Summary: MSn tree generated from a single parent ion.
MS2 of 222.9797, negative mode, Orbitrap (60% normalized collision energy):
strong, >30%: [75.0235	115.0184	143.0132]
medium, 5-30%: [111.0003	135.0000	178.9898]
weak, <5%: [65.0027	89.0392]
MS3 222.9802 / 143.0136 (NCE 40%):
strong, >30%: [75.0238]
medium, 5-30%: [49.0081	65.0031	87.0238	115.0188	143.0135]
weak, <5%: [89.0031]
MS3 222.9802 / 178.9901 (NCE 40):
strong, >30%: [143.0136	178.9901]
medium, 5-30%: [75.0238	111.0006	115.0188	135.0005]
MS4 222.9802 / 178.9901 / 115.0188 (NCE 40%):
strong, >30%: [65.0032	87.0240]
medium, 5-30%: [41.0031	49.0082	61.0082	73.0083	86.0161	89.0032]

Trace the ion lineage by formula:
C10H4ClO4-, minus CHClO2 gives C9H3O2-
C10H4ClO4-, minus CO2 gives C9H4ClO2-, minus CHClO gives C8H3O-
- Adduct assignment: [M-H]-
- Best-fit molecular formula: C10H5ClO4
- SMILES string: O=C(O)c1cc(=O)c2cc(Cl)ccc2o1
